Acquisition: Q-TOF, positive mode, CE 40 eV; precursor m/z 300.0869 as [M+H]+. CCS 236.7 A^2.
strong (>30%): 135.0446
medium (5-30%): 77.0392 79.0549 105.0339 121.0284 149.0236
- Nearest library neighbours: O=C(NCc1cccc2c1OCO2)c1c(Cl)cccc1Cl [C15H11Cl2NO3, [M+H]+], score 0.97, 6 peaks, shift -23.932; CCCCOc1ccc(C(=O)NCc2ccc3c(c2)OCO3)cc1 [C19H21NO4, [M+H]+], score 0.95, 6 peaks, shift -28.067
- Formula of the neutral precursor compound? C16H13NO5
- Notable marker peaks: 105.0339 = benzoyl, 77.0392 = phenyl
- Index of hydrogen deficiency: 11
- Which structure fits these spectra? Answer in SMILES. O=C(O)c1ccc(C(=O)NCc2cccc3c2OCO3)cc1
